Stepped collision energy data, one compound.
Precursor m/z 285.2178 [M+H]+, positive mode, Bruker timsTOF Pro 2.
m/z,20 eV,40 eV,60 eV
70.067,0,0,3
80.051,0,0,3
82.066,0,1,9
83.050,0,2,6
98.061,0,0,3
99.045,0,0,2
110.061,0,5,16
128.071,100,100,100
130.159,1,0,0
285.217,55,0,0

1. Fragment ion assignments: 128.071 C6H10NO2+, 110.061 C6H8NO+
2. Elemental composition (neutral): C15H28N2O3
3. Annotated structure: CC(C)CN(CC(C)C)C(=O)CN1CCC(C(=O)O)C1
4. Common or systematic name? 1-{[bis(2-methylpropyl)carbamoyl]methyl}pyrrolidine-3-carboxylic acid
